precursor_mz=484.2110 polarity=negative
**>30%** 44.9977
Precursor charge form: [M+HCOO]-
Top-ranked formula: C22H26FN7O2
2D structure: COc1ccc(CCNC(=O)N2CCN(Cc3nnnn3-c3cccc(F)c3)CC2)cc1
Instrument: Orbitrap ID-X
Energy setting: 15% (normalized)
